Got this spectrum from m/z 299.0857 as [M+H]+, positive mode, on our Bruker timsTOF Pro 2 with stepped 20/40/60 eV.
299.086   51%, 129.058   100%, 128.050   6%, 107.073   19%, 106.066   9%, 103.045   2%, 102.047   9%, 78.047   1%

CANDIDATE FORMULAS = C16H14N2O2S (+2.8 ppm), C15H19ClO2S (-3.4 ppm), C9H16F5O3P (+9.1 ppm); 50 CHNOPSFCl formulas within 10 ppm
FORMULA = C16H14N2O2S
FRAGMENTS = 129.058 C9H7N+; 128.050 C9H6N+; 107.073 C7H9N+; 106.066 C7H8N+
SMILES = Cc1ccccc1NS(=O)(=O)c1ccc2ncccc2c1
